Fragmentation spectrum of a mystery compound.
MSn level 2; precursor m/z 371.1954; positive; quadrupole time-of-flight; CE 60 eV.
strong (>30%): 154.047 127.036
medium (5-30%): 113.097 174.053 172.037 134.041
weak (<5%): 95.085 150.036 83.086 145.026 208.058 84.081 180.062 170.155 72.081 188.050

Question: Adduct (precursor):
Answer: [M+H]+
Question: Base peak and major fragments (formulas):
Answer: 174.053 C8H7F3N+, 172.037 C8H5F3N+, 134.041 C8H5FN+, 127.036 C7H5F2+, 113.097 C7H13O+
Question: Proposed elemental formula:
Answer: C19H25F3N2O2
Question: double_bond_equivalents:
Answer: 7
Question: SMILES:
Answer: CN(CCC1CCOCC1)C1CCN(c2ccccc2C(F)(F)F)C1=O
